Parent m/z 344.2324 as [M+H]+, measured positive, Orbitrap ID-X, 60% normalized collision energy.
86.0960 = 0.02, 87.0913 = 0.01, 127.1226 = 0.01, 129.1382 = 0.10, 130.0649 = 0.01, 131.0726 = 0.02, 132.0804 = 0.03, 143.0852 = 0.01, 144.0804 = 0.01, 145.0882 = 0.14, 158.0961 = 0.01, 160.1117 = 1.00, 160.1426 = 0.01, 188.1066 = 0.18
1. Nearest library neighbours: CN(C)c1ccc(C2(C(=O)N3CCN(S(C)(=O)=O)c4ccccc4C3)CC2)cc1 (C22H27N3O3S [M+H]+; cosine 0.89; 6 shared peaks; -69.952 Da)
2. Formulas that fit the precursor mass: C15H30ClN7 (0.0 ppm), C10H27F2N9O2 (-1.3 ppm), C20H29N3O2 (-2.5 ppm); 10 CHNOPSFCl formulas within 5 ppm
3. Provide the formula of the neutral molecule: C20H29N3O2
4. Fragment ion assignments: 188.1066 C12H14NO+, 160.1117 C11H14N+, 145.0882 C10H11N+
5. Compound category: Amino acids, peptides, and analogues
6. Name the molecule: 3,3,5-TRIMETHYL-1-[2-OXO-2-(4-PROPYLPIPERAZIN-1-YL)ETHYL]-2,3-DIHYDRO-1H-INDOL-2-ONE
7. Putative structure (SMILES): CCCN1CCN(C(=O)CN2C(=O)C(C)(C)c3cc(C)ccc32)CC1
